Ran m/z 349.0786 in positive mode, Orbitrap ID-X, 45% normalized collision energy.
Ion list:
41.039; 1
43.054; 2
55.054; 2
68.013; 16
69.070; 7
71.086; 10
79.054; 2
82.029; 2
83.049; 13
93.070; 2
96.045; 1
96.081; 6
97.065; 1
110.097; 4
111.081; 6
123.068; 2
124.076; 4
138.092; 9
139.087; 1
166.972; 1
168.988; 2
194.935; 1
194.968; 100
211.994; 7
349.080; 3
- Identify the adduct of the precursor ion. [M+H]+
- Monoisotopic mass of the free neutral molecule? 348.0699
- Identify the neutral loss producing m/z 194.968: C8H14N2O
- Identify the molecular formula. C17H17ClN2O2S
- How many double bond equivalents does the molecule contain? 10
- Tentative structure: c1ccc2c(Cl)c(C(=O)NN=C3CC(=O)CC(C)(C)C3)sc2c1
